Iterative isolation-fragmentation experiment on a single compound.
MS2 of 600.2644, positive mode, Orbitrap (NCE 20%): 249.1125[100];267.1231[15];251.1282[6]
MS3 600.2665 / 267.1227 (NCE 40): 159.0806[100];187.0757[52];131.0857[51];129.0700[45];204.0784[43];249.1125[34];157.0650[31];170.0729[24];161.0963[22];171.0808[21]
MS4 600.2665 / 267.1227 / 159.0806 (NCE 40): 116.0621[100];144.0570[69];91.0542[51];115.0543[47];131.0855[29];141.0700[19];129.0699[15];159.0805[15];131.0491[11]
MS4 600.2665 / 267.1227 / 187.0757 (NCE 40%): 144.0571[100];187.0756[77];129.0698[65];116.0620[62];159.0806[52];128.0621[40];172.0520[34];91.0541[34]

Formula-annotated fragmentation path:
C28H42NO13+, minus C14H23NO8 gives C14H19O5+, minus C3H8O4 gives C11H11O+
C28H42NO13+, minus C14H23NO8 gives C14H19O5+, minus C2H8O3 gives C12H11O2+
ADDUCT: [M+NH4]+
FORMULA: C28H38O13
SMILES: OC1C(CO)OC(OCC2Cc3cc(OC)c(O)c(OC)c3C(c3cc(OC)c(O)c(OC)c3)C2CO)C(O)C1O
